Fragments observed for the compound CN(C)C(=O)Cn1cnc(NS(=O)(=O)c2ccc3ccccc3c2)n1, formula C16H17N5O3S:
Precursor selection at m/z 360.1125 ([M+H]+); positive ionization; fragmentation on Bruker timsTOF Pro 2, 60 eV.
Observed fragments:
Ion m/z	RelativeIntensity	assignment
127.0552	999	C10H7+
155.0617	177
182.0717	168
86.0609	118	C4H8NO+
97.0514	87	C3H5N4+
194.0717	66
126.0479	48	C10H6+
140.0505	47
115.0542	40
124.0410	39
72.0449	34	C3H6NO+
123.0558	34
